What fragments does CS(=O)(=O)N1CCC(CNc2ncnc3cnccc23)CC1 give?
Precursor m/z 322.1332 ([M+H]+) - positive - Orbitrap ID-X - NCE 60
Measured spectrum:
{"masses": [44.049,56.049,68.049,69.057,69.069,82.065,96.080,97.088,98.096,108.011,122.027,132.055,147.066,148.074,159.066,176.074], "heights": [7,7,7,7,53,9,40,24,100,27,19,7,96,5,6,85]}
